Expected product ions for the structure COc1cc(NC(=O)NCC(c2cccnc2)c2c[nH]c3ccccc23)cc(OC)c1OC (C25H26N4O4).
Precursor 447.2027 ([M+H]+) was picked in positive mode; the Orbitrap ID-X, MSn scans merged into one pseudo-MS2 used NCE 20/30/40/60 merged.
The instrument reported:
(221.107;100) [C15H13N2+]
(264.113;69) [C16H14N3O+]
(208.099;58) [C14H12N2+]
(447.203;38) [C25H27N4O4+]
(207.092;28) [C14H11N2+]
(204.081;22) [C15H10N+]
(206.084;17) [C14H10N2+]
(121.076;16) [C7H9N2+]
(209.107;15) [C14H13N2+]
(184.097;15) [C9H14NO3+]
(219.092;11) [C15H11N2+]
(153.078;10)
(205.076;10) [C14H9N2+]
(104.049;9) [C7H6N+]
(138.055;9) [C7H8NO2+]
(180.081;9)
(79.042;8) [C5H5N+]
(130.065;6) [C9H8N+]
(194.096;5)
(147.055;5) [C8H7N2O+]
